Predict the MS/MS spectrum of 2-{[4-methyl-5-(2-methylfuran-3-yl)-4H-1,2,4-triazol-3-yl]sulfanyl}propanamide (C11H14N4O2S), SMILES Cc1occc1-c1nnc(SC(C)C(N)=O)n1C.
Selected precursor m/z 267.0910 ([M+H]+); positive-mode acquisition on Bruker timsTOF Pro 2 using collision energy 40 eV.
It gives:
peak_mz: 96.0448 ab: 136; peak_mz: 107.0370 ab: 52; peak_mz: 108.0452 ab: 999; peak_mz: 109.0292 ab: 699; peak_mz: 122.0605 ab: 219
peak_mz: 123.0572 ab: 51; peak_mz: 149.0712 ab: 85; peak_mz: 164.0823 ab: 81 annotation: C8H10N3O+; peak_mz: 166.0431 ab: 52 annotation: C7H8N3S+; peak_mz: 196.0546 ab: 956 annotation: C8H10N3OS+
peak_mz: 198.0522 ab: 62; peak_mz: 222.0700 ab: 182 annotation: C10H12N3OS+
Collision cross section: 157.3
